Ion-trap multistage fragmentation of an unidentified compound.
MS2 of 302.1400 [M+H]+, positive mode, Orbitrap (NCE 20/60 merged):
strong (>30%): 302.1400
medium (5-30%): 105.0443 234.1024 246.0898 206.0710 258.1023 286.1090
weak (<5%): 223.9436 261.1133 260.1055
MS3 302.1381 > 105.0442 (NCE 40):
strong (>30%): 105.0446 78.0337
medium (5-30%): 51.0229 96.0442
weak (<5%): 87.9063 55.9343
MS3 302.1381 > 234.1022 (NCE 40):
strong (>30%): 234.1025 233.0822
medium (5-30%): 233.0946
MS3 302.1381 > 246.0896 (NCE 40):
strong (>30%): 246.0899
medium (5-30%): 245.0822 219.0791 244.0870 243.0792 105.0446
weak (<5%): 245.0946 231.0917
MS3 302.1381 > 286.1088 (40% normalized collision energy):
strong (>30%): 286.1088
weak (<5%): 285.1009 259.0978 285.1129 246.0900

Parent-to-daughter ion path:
C18H16N5+ -(CH4)-> C17H12N5+
Deduce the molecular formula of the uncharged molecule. C18H15N5
Write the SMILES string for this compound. c1ccncc1-c1nc(-n2nc(C)cc2C)c2ccccc2n1
